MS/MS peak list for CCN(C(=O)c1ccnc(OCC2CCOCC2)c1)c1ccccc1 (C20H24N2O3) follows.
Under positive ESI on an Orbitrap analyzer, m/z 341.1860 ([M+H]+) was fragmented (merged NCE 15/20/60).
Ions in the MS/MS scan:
43.018 | 4.6 C2H3O+
57.033 | 5.0 C3H5O+
69.070 | 15.3 C5H9+
81.069 | 6.5 C6H9+
84.080 | 2.4
99.080 | 100.0 C6H11O+
243.113 | 4.2 C14H15N2O2+
341.186 | 9.0 C20H25N2O3+
